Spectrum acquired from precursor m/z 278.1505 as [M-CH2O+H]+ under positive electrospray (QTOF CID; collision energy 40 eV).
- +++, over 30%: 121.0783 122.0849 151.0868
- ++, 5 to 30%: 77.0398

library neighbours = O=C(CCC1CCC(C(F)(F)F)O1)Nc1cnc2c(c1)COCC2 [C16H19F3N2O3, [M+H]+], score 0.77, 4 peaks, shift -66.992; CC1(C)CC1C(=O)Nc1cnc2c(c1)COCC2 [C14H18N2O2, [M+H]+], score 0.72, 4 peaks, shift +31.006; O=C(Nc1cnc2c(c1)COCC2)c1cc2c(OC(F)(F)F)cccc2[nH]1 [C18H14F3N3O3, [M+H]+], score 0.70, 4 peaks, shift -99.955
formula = C15H21N3O4
smiles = CCc1nnc(C)cc1C(=O)N1CCCC1(COC)C(=O)O
